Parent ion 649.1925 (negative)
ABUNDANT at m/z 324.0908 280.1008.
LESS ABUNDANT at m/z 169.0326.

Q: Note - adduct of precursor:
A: [2M-H]-
Q: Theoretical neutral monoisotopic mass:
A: 325.0984
Q: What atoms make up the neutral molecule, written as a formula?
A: C15H19NO5S
Q: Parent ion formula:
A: C30H37N2O10S2-
Q: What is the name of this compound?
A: 1-[4-(ethanesulfonyl)benzoyl]piperidine-3-carboxylic acid
Q: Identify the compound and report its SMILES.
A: CCS(=O)(=O)c1ccc(C(=O)N2CCCC(C(=O)O)C2)cc1
Q: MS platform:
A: Bruker timsTOF Pro 2
Q: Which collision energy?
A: stepped 20/40/60 eV
Q: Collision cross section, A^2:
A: 240.0
